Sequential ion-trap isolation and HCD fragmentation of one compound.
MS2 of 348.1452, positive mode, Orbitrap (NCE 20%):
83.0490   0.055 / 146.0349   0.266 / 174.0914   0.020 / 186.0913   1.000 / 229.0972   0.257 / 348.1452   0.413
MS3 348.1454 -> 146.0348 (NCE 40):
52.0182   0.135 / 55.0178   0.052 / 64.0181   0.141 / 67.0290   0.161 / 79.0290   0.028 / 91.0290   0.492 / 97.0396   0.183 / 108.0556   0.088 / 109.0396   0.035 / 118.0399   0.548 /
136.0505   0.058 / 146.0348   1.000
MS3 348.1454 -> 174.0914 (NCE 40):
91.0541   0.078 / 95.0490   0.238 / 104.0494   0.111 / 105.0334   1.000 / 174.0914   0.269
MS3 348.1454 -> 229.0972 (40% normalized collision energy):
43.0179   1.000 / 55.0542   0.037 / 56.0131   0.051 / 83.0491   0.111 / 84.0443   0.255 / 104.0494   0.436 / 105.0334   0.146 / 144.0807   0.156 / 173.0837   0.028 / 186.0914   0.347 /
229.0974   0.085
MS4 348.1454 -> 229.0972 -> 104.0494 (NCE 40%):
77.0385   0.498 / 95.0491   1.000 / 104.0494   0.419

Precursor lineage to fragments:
C19H18N5O2+ -(C12H14N2O)-> C7H4N3O+
C19H18N5O2+ -(C8H6N4O)-> C11H12NO+
C19H18N5O2+ -(C6H5N3)-> C13H13N2O2+
Precursor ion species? [M+H]+. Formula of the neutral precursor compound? C19H17N5O2. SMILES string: Cc1oc(-c2ccccc2)nc1CCNC(=O)c1cnn2ccncc12.
